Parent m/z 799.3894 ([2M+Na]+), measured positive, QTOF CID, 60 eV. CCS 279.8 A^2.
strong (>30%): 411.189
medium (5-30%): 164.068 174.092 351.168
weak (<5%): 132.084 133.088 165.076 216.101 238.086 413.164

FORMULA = C21H28N2O5
PRECURSOR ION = C42H56N4NaO10+
FRAGMENTS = 411.189 C21H28N2NaO5+, 174.092 C11H12NO+, 164.068 C7H11NNaO2+
SMILES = COC(C(=O)O)C1CCN(C(=O)CC2c3ccccc3CCN2C(C)=O)CC1
